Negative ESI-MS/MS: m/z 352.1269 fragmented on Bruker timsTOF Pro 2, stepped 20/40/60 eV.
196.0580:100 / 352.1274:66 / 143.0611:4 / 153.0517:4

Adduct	[M-H]-
Neutral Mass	353.1340
Formula	C20H17F2N3O
Smiles	c1cc(C2CC2C(=O)NCc2ncc(-c3ccccc3)[nH]2)cc(F)c1F
